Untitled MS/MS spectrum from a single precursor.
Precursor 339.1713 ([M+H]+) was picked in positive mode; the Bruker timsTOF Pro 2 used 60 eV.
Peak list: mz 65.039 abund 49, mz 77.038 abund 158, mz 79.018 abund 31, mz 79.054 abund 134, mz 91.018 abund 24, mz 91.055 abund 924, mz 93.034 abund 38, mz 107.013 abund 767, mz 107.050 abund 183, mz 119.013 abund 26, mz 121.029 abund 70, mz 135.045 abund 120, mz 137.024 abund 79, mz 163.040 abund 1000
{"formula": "C20H22N2O3", "rdbe": "11", "smiles": "O=C(NC1CCN(Cc2ccccc2)C1)c1cccc2c1OCCO2"}
